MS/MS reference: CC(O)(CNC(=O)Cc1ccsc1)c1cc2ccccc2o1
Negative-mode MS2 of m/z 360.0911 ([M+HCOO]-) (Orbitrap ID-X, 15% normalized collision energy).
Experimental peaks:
ABUNDANT, > 30 %: 44.998 / 196.043 / 314.084 [C17H16NO3S-]
